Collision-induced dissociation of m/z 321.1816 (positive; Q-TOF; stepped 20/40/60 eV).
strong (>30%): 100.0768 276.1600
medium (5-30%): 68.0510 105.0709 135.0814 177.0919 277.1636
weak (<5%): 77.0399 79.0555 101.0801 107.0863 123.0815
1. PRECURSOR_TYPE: [M+H]+
2. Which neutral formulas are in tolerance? C17H24N2O4 (+2.2 ppm), C15H21FN6O (-5.5 ppm), C7H23ClF2N10 (-6.4 ppm); 27 CHNOPSFCl formulas within 10 ppm
3. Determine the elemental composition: C17H24N2O4
4. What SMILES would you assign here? COC1CC(C(N)=O)N(C(=O)CCOc2ccc(C)c(C)c2)C1
